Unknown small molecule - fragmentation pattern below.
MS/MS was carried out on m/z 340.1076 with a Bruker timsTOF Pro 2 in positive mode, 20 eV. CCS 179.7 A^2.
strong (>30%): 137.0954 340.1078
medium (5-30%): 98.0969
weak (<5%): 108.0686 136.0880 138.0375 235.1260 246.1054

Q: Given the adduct [M+H]+, what is the neutral mass? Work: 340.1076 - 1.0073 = 339.1003 Da.
Elemental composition C13H17N5O4S (+0.6 ppm, RDBE 8), picked from 71 formulas within 10 ppm.
Peak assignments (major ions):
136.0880 C7H10N3+, loss of C6H8N2O4S
108.0686 C6H8N2+, loss of C7H10N3O4S
Substructures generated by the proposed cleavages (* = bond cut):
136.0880 *Nc1ccc(N(C)C)nc1
Conclusion: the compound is CN(C)c1ccc(NS(=O)(=O)c2cn(C)c(=O)n(C)c2=O)cn1, formula C13H17N5O4S.
